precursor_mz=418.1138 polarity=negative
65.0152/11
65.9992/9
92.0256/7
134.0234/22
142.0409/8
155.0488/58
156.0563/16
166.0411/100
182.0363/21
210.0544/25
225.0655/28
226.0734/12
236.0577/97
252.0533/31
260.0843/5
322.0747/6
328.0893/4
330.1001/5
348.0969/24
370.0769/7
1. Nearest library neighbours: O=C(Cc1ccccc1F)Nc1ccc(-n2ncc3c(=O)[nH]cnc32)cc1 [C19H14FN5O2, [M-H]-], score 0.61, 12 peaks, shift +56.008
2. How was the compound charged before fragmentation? [M-H]-
3. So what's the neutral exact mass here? 419.1205
4. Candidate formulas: C19H16F3N5O3 (+1.3 ppm), C12H24F2N5O5PS (+1.7 ppm), C13H26NO12P (+4.3 ppm), C24H16F3N3O (-8.3 ppm), C20H14F5N5 (+9.9 ppm); 187 CHNOPSFCl formulas within 10 ppm
5. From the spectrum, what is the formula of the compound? C19H16F3N5O3
6. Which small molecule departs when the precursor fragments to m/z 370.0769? C2H5F
7. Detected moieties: amide, benzene ring, pyrazole, pyrimidine, trifluoromethyl
8. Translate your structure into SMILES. O=C(Nc1ccc(-n2ncc3c(=O)[nH]cnc32)cc1)C1C2CCC(O2)C1C(F)(F)F
9. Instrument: Bruker timsTOF Pro 2
10. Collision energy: 60 eV
11. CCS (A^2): 198.0
